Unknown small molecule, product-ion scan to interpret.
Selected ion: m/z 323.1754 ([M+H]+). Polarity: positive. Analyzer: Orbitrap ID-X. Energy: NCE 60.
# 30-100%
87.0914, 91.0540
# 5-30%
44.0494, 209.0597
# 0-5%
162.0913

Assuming [M+H]+, subtracting the adduct gives 323.1754 - 1.0073 = 322.1681 Da for the neutral.
Accurate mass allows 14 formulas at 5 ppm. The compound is C20H22N2O2 (0.0 ppm, 11 rings plus double bonds).
Interpretation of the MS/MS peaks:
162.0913 C10H12NO+, loss of C10H11NO
91.0540 C7H7+, loss of C13H16N2O2; benzyl/tropylium
87.0914 C4H11N2+, loss of C16H12O2
44.0494 C2H6N+, loss of C18H17NO2
Substructures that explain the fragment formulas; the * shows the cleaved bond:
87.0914 *N1CCN(*)CC1
Conclusion: 1,4-bis(phenylacetyl)piperazine, C20H22N2O2, O=C(Cc1ccccc1)N1CCN(C(=O)Cc2ccccc2)CC1.
Closely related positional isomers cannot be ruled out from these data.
